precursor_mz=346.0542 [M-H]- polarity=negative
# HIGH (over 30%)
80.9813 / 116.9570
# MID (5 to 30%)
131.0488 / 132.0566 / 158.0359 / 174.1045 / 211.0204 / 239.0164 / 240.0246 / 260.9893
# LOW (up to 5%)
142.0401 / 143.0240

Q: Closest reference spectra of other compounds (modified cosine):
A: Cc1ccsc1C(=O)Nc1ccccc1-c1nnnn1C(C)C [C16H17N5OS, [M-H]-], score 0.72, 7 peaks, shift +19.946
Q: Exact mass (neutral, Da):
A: 347.0608
Q: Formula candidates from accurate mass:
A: C12H14F5NO3S (+0.1 ppm), C15H14ClN5OS (+2.1 ppm), C11H20Cl2FN3O2S (-6.5 ppm), C9H14Cl2F3N7 (-7.2 ppm); 101 CHNOPSFCl formulas within 10 ppm
Q: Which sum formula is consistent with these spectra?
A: C15H14ClN5OS
Q: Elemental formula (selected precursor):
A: C15H13ClN5OS-
Q: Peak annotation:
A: 116.9570 C4H2ClS-; 80.9813 C4HS-
Q: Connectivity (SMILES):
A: CC(C)n1nnnc1-c1ccccc1NC(=O)c1ccc(Cl)s1
Q: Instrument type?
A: Bruker timsTOF Pro 2
Q: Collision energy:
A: 40 eV
Q: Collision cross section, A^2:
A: 175.8
